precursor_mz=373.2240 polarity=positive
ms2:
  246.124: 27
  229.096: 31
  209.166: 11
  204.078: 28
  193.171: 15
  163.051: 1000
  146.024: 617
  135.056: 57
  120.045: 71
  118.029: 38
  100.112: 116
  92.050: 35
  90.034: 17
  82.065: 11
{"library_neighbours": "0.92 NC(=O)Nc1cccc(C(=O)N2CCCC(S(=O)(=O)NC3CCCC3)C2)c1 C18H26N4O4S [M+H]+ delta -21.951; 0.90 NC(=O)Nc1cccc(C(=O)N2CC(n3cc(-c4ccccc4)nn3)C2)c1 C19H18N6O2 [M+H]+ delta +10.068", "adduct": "[M+H]+", "formula": "C20H28N4O3", "smiles": "CC1CCCN(C(=O)C2CCN(C(=O)c3cccc(NC(N)=O)c3)CC2)C1", "instrument": "Bruker timsTOF Pro 2", "collision_energy": "40 eV", "ccs": "192.5"}
